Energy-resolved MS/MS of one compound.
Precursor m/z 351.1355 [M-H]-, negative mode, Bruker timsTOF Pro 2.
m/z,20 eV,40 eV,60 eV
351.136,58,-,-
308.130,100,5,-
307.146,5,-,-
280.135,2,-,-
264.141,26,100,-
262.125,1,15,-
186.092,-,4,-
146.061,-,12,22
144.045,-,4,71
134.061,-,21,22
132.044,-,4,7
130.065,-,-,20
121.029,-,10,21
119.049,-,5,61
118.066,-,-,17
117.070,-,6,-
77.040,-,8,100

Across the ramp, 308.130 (C19H18NO3-) is the base peak at the low end and 77.040 (C6H5-) at the high end.
fragments	308.130 C19H18NO3-, 264.141 C18H18NO-, 262.125 C18H16NO-, 146.061 C9H8NO-, 144.045 C9H6NO-, 134.061 C8H8NO-, 130.065 C9H8N-, 121.029 C7H5O2-
formula	C20H20N2O4
smiles	NC(=O)C1(c2ccccc2)CCN(C(=O)c2ccc(C(=O)O)cc2)CC1
